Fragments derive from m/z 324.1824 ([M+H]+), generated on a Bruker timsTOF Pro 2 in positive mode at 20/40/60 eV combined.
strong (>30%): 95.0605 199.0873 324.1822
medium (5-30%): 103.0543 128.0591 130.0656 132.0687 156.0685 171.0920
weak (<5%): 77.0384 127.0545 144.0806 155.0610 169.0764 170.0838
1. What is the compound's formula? C18H21N5O
2. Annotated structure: Cc1cc(C)n(-c2ccc(C(=O)N(C)Cc3nccn3C)cc2)n1
